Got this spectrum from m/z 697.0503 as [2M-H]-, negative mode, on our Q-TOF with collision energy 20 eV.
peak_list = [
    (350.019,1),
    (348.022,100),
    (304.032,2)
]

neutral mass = 349.0290
formula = C12H15NO7S2
fragments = 348.022 C12H14NO7S2-
rdbe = 6
smiles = COc1cc(C(=O)O)ccc1S(=O)(=O)NC1CCS(=O)(=O)C1
